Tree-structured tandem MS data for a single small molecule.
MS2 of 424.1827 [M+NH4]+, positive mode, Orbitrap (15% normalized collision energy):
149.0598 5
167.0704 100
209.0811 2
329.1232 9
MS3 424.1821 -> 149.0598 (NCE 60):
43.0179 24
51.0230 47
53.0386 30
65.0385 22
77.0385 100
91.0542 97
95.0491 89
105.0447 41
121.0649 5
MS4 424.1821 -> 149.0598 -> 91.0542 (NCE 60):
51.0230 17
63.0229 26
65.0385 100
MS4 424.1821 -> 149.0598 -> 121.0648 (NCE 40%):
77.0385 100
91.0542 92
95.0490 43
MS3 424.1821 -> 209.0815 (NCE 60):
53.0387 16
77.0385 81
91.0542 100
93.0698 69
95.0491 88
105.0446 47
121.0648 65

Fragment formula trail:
C17H30NO11+ -(C8H21NO9)-> C9H9O2+ -(C2H2O2)-> C7H7+
C17H30NO11+ -(C8H21NO9)-> C9H9O2+ -(CO)-> C8H9O+
C17H30NO11+ -(C6H17NO7)-> C11H13O4+
Suggest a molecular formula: C17H26O11. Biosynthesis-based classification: Terpenoids > Monoterpenoids. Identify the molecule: 8-O-Acetylharpagide. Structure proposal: C12(O)C=COC(OC3OC(CO)C(O)C(O)C3O)C1C(C)(OC(C)=O)CC2O.
